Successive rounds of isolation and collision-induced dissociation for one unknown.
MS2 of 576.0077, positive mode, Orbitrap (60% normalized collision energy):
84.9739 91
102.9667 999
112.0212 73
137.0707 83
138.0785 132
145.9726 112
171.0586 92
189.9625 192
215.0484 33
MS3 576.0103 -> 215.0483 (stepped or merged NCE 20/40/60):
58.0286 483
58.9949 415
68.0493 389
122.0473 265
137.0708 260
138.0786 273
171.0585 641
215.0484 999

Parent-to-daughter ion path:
C17H18N7O8S4+ -(C9H7N5O5S3)-> C8H11N2O3S+
1. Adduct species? [M+H]+
2. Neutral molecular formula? C17H17N7O8S4
3. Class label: Lactams / Beta lactams
4. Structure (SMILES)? COC1(NC(=O)C2SC(=C(C(N)=O)C(=O)O)S2)C(=O)N2C(C(=O)O)=C(CSc3nnnn3C)CSC21
5. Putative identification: cefotetan
